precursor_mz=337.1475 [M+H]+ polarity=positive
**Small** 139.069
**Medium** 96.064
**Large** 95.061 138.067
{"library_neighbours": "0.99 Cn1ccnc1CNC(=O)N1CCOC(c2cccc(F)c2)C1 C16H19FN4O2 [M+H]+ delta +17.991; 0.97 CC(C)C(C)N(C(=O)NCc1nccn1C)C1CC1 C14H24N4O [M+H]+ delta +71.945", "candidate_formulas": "C16H18F2N4O2 (+1.3 ppm), C12H23F3O7 (+1.9 ppm), C12H24ClF3N2O3 (-7.5 ppm); 57 CHNOPSFCl formulas within 10 ppm", "formula": "C16H18F2N4O2", "name": "2-(3,4-difluorophenyl)-N-[(1-methyl-1H-imidazol-2-yl)methyl]morpholine-4-carboxamide", "smiles": "Cn1ccnc1CNC(=O)N1CCOC(c2ccc(F)c(F)c2)C1", "instrument": "Bruker timsTOF Pro 2", "collision_energy": "40 eV", "ccs": "175.8"}
